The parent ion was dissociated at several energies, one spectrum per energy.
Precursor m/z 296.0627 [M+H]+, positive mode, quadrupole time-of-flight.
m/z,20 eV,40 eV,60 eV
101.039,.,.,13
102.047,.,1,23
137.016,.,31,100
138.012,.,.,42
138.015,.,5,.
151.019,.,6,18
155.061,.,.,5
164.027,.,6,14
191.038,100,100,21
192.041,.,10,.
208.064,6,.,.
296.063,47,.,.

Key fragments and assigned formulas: 191.038 C10H8ClN2+, 164.027 C7H6N3S+, 138.012 C5H4N3S+. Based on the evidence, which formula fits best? C13H14ClN3OS. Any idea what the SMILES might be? CSCC(=O)NCc1nc(-c2ccc(Cl)cc2)c[nH]1.
